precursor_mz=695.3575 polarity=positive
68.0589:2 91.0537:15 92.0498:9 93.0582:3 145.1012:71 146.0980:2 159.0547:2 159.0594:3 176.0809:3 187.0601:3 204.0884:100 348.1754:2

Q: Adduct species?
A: [2M+H]+
Q: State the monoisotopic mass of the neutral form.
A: 347.1746
Q: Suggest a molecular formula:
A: C20H21N5O
Q: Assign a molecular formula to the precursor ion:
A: C40H43N10O2+
Q: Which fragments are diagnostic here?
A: 91.0537 = benzyl/tropylium
Q: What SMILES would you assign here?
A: O=C(NC(c1ccccc1)C1CCC1)c1cn(Cc2cccnc2)nn1
Q: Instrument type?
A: Bruker timsTOF Pro 2
Q: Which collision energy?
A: 40 eV
Q: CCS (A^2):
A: 256.4
